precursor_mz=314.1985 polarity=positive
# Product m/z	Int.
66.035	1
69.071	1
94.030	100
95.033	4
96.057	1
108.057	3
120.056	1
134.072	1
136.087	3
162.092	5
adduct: [M+H]+
neutral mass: 313.1903
formula: C17H23N5O
fragments: 162.092 C10H12NO+; 94.030 C5H4NO+
smiles: O=C(c1cccn1C1CCCC1)N1CCCCC1c1nc[nH]n1
name: 1-(1-cyclopentyl-1H-pyrrole-2-carbonyl)-2-(1H-1,2,4-triazol-3-yl)piperidine
instrument: Bruker timsTOF Pro 2
collision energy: 60 eV
ccs: 174.1
